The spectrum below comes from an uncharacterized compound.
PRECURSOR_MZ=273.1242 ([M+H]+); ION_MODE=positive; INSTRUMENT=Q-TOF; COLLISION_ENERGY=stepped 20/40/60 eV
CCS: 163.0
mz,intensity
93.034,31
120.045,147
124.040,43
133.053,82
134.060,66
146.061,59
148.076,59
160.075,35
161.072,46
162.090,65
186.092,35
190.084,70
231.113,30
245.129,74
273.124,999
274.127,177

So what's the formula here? C15H16N2O3. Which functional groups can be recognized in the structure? amide, benzene ring. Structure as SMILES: Cc1nc(C)c(C(=O)N2CC(C)Oc3ccccc32)o1.
